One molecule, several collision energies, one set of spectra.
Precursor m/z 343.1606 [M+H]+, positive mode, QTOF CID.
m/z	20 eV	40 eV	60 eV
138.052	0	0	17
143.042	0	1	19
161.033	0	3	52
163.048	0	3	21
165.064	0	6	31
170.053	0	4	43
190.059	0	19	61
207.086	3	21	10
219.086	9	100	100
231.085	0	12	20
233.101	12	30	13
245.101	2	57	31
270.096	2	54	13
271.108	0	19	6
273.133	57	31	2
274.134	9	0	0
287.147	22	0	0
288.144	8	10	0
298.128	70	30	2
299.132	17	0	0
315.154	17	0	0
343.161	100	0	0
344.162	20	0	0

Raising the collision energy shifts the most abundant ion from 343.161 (C13H18F3N8+) to 219.086 (C8H10F3N4+).
Note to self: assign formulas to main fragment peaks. 273.133 C12H16F3N4+; 245.101 C10H12F3N4+; 233.101 C9H12F3N4+; 231.085 C9H10F3N4+; 219.086 C8H10F3N4+; 207.086 C7H10F3N4+; 190.059 C7H7F3N3+; 170.053 C7H6F2N3+. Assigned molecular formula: C13H17F3N8. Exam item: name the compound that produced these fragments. N,N-dimethyl-2-[3-(1H-1,2,3,4-tetrazol-5-yl)piperidin-1-yl]-6-(trifluoromethyl)pyrimidin-4-amine. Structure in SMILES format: n1c(N(C)C)cc(C(F)(F)F)nc1N1CCCC(c2nnn[nH]2)C1.
